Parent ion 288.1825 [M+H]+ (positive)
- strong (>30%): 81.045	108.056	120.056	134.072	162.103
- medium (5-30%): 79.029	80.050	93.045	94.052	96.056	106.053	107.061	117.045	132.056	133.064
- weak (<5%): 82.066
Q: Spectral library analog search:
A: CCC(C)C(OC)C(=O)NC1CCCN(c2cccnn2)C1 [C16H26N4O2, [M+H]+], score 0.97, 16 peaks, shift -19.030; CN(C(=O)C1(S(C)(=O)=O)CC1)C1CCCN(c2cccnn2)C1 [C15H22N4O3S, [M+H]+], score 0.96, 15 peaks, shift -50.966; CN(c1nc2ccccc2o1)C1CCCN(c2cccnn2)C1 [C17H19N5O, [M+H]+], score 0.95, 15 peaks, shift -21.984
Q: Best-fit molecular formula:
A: C15H21N5O
Q: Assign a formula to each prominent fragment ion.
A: 134.072 C7H8N3+; 120.056 C6H6N3+; 108.056 C5H6N3+
Q: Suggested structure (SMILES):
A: Cc1cc(CN(C)C2CCCN(c3cccnn3)C2)on1
Q: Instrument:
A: Bruker timsTOF Pro 2
Q: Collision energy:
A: 60 eV
Q: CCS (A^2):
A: 163.2
